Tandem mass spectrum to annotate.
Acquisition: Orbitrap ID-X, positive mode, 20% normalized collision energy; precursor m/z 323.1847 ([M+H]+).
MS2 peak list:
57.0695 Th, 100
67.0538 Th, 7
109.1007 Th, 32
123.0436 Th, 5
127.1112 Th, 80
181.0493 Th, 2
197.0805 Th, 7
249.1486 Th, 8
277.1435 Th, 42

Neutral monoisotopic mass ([M+H]+): 323.1847 - 1.0073 = 322.1774 Da
There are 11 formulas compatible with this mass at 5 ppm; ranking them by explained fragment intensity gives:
C18H26O5 -1.9 ppm, 100%
C13H27ClN4O3 +0.8 ppm, 98%
C16H28F2O2S -1.2 ppm, 98%
C11H26N6O3S -4.0 ppm, 98%
C9H20F2N10O -4.8 ppm, 96%
Tie-break: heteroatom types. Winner C18H26O5 (-1.9 ppm, RDBE 6); runner-up C13H27ClN4O3 needs more element kinds.
Can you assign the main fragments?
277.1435 C16H21O4+, loss of ethanol (C2H6O)
249.1486 C15H21O3+, loss of C3H6O2 (methyl acetate or propionic acid)
197.0805 C10H13O4+, loss of C8H14O
127.1112 C8H15O+, loss of C10H12O4
109.1007 C8H13+, loss of C10H14O5
67.0538 C5H7+, loss of C13H20O5
57.0695 C4H9+, loss of C14H18O5; butyl cation
Putative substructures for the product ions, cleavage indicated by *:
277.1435 *C(=O)Cc1cc(O)cc(O)c1C(=O)CCCCCCC
249.1486 *Cc1cc(O)cc(O)c1C(=O)CCCCCCC
197.0805 *c1c(O)cc(O)cc1CC(=O)OCC
127.1112 *C(=O)CCCCCCC
Name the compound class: Carbonyl compounds
Usual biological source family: Diaporthaceae
Answer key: Cytosporone b (C18H26O5); SMILES CCCCCCCC(=O)c1c(O)cc(O)cc1CC(=O)OCC
